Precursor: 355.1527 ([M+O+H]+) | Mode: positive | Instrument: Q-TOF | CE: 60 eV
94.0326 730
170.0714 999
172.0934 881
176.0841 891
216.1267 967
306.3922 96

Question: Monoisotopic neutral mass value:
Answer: 338.1491
Question: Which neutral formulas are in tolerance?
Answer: C17H18N6O2 (+4.1 ppm), C12H16F2N10 (-6.6 ppm), C15H28Cl2N2O2 (-6.7 ppm), C12H18F4N6O (+7.9 ppm); 50 CHNOPSFCl formulas within 10 ppm
Question: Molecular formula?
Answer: C17H18N6O2
Question: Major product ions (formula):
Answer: 170.0714 C10H8N3+
Question: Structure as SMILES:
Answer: Cn1cc(-c2nc3n(c2NC(=O)c2cccc(=O)[nH]2)CCCC3)cn1
